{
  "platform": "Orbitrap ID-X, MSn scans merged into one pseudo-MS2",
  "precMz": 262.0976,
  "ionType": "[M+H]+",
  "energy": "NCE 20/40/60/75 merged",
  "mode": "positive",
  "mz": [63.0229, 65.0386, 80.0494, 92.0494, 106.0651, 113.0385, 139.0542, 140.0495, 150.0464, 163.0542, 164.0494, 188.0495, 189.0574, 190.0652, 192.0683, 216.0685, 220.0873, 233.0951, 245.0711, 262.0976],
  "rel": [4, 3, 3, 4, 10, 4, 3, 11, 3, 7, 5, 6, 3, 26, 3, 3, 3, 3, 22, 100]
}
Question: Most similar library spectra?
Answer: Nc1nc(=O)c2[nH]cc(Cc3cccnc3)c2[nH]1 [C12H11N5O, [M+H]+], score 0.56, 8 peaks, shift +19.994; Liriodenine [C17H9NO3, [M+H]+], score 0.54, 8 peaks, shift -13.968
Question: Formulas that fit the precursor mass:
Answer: C16H11N3O (+0.4 ppm), C6H17F2N5S2 (+3.8 ppm), C13H12FN3O2 (-4.0 ppm), C7H17ClFN3O4 (+4.4 ppm); 8 CHNOPSFCl formulas within 5 ppm
Question: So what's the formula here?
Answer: C16H11N3O
Question: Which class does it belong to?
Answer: Phenoxazines
Question: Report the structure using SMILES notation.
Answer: N=c1cc2oc3cc(N)ccc3nc-2c2ccccc12
Question: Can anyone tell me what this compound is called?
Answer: 9-amino-5-imino-5h-benzo[a]phenoxazine
